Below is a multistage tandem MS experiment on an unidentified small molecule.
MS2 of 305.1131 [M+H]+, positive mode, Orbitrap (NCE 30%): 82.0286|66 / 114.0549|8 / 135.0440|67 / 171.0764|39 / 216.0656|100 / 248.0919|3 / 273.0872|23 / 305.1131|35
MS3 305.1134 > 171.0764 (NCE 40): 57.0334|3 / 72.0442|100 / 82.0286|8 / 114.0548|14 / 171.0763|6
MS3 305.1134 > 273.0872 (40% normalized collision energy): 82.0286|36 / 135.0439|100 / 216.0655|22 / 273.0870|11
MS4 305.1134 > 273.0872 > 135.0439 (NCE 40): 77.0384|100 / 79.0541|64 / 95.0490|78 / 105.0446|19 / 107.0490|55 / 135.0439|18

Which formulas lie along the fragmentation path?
C15H17N2O5+ -(CH4O)-> C14H13N2O4+ -(C6H6N2O2)-> C8H7O2+
1. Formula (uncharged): C15H16N2O5
2. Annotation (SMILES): COC(=O)c1cc(C)ccc1Oc1cc(=O)n(C)c(=O)n1C
3. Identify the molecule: methyl 2-[(1,3-dimethyl-2,6-dioxo-1,2,3,6-tetrahydro-4-pyrimidinyl)oxy]-5-methylbenzoate
